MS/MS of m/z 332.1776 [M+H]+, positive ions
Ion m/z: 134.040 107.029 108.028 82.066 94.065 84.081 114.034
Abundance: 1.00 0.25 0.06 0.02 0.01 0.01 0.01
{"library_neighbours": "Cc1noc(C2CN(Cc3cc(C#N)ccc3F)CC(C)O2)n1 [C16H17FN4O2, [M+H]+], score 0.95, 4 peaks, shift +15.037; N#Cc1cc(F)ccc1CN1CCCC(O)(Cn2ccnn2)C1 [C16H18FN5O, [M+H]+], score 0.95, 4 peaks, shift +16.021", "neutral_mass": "331.1696", "formula": "C18H22FN3O2", "fragments": "134.040 C8H5FN+; 107.029 C7H4F+", "name": "2-{1-[(3-cyano-4-fluorophenyl)methyl]piperidin-4-yl}-N-cyclopropyl-2-hydroxyacetamide", "smiles": "N#Cc1cc(CN2CCC(C(O)C(=O)NC3CC3)CC2)ccc1F", "instrument": "Bruker timsTOF Pro 2", "collision_energy": "60 eV", "ccs": "176.7"}
